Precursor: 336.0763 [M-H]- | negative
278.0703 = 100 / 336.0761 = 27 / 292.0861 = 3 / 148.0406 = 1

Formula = C15H16ClN3O4
Neutral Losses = CO2 (carbon dioxide) to 292.0861
Smiles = Cc1c(Cl)c(C(=O)NCc2cccc(OCC(=O)O)c2)nn1C
Instrument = Bruker timsTOF Pro 2
Collision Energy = 20 eV
Ccs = 171.8
